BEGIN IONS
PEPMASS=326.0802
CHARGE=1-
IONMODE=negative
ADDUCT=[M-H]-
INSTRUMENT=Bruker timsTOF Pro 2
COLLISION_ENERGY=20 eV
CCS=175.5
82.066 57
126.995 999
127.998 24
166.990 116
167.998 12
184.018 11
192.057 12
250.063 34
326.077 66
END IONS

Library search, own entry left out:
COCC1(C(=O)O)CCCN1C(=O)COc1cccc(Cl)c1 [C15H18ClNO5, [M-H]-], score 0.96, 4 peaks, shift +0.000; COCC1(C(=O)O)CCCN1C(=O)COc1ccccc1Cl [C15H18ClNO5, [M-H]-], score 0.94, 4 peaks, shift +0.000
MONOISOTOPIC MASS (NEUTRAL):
327.0874
Candidate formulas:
C15H18ClNO5 (+0.4 ppm), C13H14FN3O6 (+2.5 ppm), C6H17ClF3N7OS (+5.8 ppm), C9H16ClF2N7S (+9.3 ppm); 68 CHNOPSFCl formulas within 10 ppm
Formula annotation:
C15H18ClNO5
Top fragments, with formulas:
166.990 C8H4ClO2-; 126.995 C6H4ClO-; 82.066 C5H8N-
Molecule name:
1-[2-(4-chlorophenoxy)acetyl]-2-(methoxymethyl)pyrrolidine-2-carboxylic acid
Proposed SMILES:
c1(OCC(=O)N2CCCC2(COC)C(=O)O)ccc(Cl)cc1
